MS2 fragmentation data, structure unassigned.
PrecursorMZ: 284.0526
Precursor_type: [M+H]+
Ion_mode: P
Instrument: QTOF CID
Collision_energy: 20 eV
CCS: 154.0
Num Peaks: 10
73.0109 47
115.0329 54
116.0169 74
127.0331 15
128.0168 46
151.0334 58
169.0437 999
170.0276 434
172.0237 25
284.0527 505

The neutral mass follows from [M+H]+ as 284.0526 - 1.0073 = 283.0453 Da.
Considering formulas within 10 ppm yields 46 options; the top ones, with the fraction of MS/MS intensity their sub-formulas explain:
C11H13N3O2S2 +1.4 ppm, 99%
C8H14FN3O3S2 -2.6 ppm, 97%
C6H8F3N7OS -3.5 ppm, 100%
C8H11F2N3O4S +5.3 ppm, 100%
Fragment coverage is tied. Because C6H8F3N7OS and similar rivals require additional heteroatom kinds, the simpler C11H13N3O2S2 is chosen (+1.4 ppm; RDBE 7).
Observed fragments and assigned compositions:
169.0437 C7H9N2OS+, loss of C4H5NOS
151.0334 C7H7N2S+, loss of C4H7NO2S
116.0169 C4H6NOS+, loss of C7H8N2OS
115.0329 C4H7N2S+, loss of C7H7NO2S
73.0109 C3H5S+, loss of C8H9N3O2S
Best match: 4-methyl-3-{2-[3-(thietan-3-yl)-1,2,4-oxadiazol-5-yl]ethyl}-2,3-dihydro-1,3-thiazol-2-one (C11H13N3O2S2), SMILES n1c(C2CSC2)noc1CCn1c(C)csc1=O
